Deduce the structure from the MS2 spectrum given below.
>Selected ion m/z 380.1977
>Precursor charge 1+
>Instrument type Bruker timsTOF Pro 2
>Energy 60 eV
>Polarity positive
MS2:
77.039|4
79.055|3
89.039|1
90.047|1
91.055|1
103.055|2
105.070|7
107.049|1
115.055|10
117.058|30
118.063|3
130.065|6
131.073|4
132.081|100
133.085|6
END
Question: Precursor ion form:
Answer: [M+H]+
Question: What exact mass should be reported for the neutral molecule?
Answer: 379.1896
Question: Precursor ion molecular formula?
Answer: C22H26N3O3+
Question: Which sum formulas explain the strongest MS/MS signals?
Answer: 132.081 C9H10N+, 130.065 C9H8N+, 117.058 C8H7N+, 115.055 C9H7+, 105.070 C8H9+
Question: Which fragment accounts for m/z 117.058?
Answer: C8H7N+
Question: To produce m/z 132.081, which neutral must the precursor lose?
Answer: C13H16N2O3
Question: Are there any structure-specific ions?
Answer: 77.039 = phenyl
Question: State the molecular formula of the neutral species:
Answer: C22H25N3O3
Question: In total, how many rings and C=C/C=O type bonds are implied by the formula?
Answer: 12
Question: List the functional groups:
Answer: amide, methoxy, aniline nitrogen, benzene ring, piperazine
Question: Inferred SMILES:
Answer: C(=O)(CN1CCc2ccccc21)N1CCN(C(=O)c2cccc(OC)c2)CC1
